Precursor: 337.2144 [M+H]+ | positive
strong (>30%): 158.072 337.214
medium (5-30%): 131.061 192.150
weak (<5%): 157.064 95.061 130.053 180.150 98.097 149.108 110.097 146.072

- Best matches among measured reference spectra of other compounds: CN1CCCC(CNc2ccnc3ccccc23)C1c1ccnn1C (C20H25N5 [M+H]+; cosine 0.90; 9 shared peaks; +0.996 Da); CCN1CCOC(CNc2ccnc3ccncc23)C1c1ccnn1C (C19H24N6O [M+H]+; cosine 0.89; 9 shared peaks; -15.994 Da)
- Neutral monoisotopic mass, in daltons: 336.2062
- Identify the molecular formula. C19H24N6
- Give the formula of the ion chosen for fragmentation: C19H25N6+
- Structure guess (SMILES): c1cc(NCC2CCCN(C)C2c2ccnn2C)c2cnccc2n1
- Instrument: Bruker timsTOF Pro 2
- Energy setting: 20/40/60 eV combined
- CCS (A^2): 178.8
